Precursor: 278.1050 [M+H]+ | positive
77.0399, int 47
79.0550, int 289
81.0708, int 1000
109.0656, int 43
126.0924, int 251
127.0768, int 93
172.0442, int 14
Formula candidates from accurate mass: C11H19NO5S (-2.4 ppm), C11H17ClFN3O2 (-5.8 ppm), C14H15NO5 (+9.7 ppm); 27 CHNOPSFCl formulas within 10 ppm. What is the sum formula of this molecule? C11H19NO5S. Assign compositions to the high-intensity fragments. 127.0768 C7H11O2+, 126.0924 C7H12NO+, 81.0708 C6H9+, 79.0550 C6H7+, 77.0399 C6H5+. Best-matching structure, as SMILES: OC(=O)C1CCC(NS(=O)(=O)C2CCOC2)CC1. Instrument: Bruker timsTOF Pro 2. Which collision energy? 40 eV. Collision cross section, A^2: 154.4.
